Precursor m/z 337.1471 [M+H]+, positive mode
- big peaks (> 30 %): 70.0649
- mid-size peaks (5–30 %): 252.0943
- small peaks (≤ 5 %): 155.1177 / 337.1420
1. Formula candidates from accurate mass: C16H18F2N4O2 (+0.1 ppm), C8H20ClF3N8O (-0.7 ppm), C11H24N6O2S2 (-1.2 ppm), C16H26F2OS2 (+1.5 ppm), C11H18F6N4O (+4.0 ppm); 30 CHNOPSFCl formulas within 5 ppm
2. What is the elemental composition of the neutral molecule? C16H18F2N4O2
3. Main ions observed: 252.0943 C12H12F2N3O+, 70.0649 C4H8N+
4. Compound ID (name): 2-[3-(2,4-DIFLUOROPHENYL)-1,2,4-OXADIAZOL-5-YL]-N-(PROPAN-2-YL)PYRROLIDINE-1-CARBOXAMIDE
5. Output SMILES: CC(C)NC(=O)N1CCCC1c1nc(-c2ccc(F)cc2F)no1
6. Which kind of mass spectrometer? Orbitrap ID-X
7. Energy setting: NCE 20
